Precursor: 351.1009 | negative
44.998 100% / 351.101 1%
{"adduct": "[M+HCOO]-", "formula": "C15H18N2O3S", "smiles": "C1(S(=O)(=O)CC(C)C)CN(C(=O)c2ccc(C#N)cc2)C1", "instrument": "Orbitrap ID-X, MSn scans merged into one pseudo-MS2", "collision_energy": "stepped or merged NCE 15/20/40/60"}
